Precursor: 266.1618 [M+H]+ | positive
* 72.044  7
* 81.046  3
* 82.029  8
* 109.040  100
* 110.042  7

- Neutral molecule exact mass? 265.1539
- What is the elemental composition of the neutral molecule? C12H19N5O2
- Formula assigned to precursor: C12H20N5O2+
- Resolved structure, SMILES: CN(C)C(=O)N1CCN(C(=O)c2cnn(C)c2)CC1
- Structure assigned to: N,N-dimethyl-4-(1-methyl-1H-pyrazole-4-carbonyl)piperazine-1-carboxamide
- MS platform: Bruker timsTOF Pro 2
- Collision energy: 60 eV
- Collision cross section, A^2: 156.4
